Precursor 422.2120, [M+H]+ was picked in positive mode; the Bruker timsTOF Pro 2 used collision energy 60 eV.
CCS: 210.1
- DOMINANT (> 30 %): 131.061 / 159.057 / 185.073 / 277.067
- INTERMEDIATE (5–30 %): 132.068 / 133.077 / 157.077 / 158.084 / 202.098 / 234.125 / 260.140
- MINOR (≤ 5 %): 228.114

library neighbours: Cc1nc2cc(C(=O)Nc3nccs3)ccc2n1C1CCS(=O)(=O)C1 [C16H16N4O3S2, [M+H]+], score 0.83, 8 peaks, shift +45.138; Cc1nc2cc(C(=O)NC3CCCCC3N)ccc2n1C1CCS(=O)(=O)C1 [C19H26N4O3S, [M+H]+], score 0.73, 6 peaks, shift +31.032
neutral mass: 421.2035
formula: C21H31N3O4S
smiles: CCC(CC)N(CCOC)C(=O)c1ccc2c(c1)nc(C)n2C1CCS(=O)(=O)C1
